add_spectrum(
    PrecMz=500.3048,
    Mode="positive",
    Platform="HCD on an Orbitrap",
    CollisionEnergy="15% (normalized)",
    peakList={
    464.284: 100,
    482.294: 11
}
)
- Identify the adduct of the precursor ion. [M+H]+
- Formula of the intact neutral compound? C26H45NO6S
- What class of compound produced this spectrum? Steroids and steroid derivatives / Bile acids, alcohols and derivatives
- Natural-product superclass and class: Terpenoids / Steroids
- Which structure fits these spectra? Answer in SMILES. CC(CCC(=O)NCCS(=O)(=O)O)C1CCC2C3CCC4CC(O)CCC4(C)C3CC(O)C12C
- Identify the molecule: Taurodeoxycholic acid
- Which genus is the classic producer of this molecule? Homo
